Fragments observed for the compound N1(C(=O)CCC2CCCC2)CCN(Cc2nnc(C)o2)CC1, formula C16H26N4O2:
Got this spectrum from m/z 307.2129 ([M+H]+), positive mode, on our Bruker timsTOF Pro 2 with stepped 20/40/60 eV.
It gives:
70.066, 7% C4H8N+; 79.055, 15% C6H7+; 81.070, 3% C6H9+; 84.068, 3% C4H8N2+; 99.092, 60% C5H11N2+; 107.086, 7% C8H11+; 168.139, 5% C10H18NO+; 183.124, 22% C8H15N4O+; 194.155, 2% C12H20NO+; 223.181, 100% C13H23N2O+; 307.212, 5% C16H27N4O2+
